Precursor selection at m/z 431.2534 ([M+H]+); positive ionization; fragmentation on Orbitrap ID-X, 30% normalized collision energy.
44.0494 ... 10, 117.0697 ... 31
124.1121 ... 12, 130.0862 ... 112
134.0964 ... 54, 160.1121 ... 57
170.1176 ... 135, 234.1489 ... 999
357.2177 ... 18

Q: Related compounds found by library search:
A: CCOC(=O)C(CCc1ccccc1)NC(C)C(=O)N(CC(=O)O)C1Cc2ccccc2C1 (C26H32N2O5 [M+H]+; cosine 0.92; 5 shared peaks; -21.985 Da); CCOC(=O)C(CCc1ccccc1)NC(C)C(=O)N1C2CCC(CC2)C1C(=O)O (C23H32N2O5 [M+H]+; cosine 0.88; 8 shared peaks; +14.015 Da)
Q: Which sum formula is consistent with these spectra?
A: C24H34N2O5
Q: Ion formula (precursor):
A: C24H35N2O5+
Q: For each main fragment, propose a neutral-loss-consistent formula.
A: 234.1489 C14H20NO2+, 170.1176 C9H16NO2+, 130.0862 C6H12NO2+
Q: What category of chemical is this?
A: Organic acids and derivatives > Carboxylic acids and derivatives > Amino acids, peptides, and analogues
Q: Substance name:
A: trandolapril
Q: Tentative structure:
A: CCOC(=O)C(CCc1ccccc1)NC(C)C(=O)N1C(C(=O)O)CC2CCCCC21
